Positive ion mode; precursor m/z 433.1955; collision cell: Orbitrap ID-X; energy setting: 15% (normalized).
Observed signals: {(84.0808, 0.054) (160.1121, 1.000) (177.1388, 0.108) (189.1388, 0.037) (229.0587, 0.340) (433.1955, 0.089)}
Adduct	[M+H]+
Formula	C21H23F3N6O
Groups	methoxy; secondary amine; benzene ring; piperidine; trifluoromethyl
Smiles	c1cc(-n2nnnc2C(F)(F)F)cc(CNC2CCCNC2c2ccccc2)c1OC
Name	Vofopitant
